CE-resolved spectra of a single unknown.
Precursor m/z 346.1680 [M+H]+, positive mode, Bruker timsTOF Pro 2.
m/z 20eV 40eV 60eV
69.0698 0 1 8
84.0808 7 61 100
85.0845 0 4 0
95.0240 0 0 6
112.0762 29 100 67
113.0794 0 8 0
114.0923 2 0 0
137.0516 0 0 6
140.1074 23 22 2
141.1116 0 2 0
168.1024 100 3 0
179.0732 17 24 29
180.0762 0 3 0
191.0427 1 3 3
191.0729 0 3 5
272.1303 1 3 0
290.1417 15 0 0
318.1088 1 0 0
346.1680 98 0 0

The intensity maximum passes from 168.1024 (C9H14NO2+) at low energy to 84.0808 (C5H10N+) at high energy.
{"fragments": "290.1417 C14H17FN5O+, 179.0732 C8H8FN4+, 168.1024 C9H14NO2+, 140.1074 C8H14NO+, 112.0762 C6H10NO+, 84.0808 C5H10N+", "formula": "C17H20FN5O2", "smiles": "CCC(=O)N1CCCC(C(=O)Nc2nc(-c3ccccc3F)n[nH]2)C1"}
